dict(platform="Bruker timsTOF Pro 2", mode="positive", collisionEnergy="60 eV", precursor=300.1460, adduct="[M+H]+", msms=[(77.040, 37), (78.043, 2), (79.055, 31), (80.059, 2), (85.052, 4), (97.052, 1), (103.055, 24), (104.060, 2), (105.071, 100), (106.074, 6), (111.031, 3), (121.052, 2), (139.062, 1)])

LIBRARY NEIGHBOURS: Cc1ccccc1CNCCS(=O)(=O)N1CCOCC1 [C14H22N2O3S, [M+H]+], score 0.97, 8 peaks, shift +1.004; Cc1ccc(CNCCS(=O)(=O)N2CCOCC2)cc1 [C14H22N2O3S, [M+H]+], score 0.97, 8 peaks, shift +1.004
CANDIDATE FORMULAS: C7H19ClFN9O (+0.7 ppm), C10H20F3N5S (-1.4 ppm), C15H17N5O2 (+1.7 ppm), C8H22N5O5P (+9.6 ppm), C12H21N5O2S (-9.6 ppm); 26 CHNOPSFCl formulas within 10 ppm
FORMULA: C15H17N5O2
FRAGMENTS: 105.071 C8H9+; 103.055 C8H7+; 85.052 C2H5N4+; 79.055 C6H7+; 77.040 C6H5+
SMILES: Cc1ccc(CN2CC(C(=O)Nc3nnc[nH]3)CC2=O)cc1
